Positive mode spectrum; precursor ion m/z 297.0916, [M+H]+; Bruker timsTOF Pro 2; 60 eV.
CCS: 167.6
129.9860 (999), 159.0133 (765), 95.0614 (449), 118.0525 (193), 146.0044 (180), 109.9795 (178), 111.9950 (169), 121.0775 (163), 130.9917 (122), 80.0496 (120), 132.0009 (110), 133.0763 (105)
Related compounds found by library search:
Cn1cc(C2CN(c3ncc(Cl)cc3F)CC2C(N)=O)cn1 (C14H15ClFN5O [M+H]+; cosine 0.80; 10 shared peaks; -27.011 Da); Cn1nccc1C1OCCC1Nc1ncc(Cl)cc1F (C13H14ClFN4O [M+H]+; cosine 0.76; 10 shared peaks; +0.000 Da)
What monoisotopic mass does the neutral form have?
296.0840
Which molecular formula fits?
C13H14ClFN4O
What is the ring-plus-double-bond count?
8
Any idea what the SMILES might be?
Cn1cc(C2OCCC2Nc2ncc(Cl)cc2F)cn1
